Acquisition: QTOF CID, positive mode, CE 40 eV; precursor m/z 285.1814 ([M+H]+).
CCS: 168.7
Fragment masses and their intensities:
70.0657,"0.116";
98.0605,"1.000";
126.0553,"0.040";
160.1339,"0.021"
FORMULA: C14H24N2O4
SMILES: COCC1CN(C(=O)CN2CCCC2=O)CC(C)(C)O1
